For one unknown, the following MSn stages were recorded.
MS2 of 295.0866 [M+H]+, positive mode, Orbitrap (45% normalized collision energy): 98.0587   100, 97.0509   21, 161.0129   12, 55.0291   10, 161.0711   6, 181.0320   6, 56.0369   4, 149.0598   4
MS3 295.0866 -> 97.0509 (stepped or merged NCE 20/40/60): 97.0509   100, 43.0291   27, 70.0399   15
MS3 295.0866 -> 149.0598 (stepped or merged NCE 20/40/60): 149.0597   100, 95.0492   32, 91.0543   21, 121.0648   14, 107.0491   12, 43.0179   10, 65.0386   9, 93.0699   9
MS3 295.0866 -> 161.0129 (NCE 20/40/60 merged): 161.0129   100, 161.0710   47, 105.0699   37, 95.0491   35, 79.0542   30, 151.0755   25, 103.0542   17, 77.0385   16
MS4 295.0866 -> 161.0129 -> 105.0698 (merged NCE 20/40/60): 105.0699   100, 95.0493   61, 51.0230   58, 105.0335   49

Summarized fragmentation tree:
C12H15N4O3S+ -(C9H10O3S)-> C3H5N4+
C12H15N4O3S+ -(C9H10O)-> C3H5N4O2S+
Q: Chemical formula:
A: C12H14N4O3S
Q: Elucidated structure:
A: C1CCOc2ccc(S(=O)(=O)Nc3cnnn3C)cc21
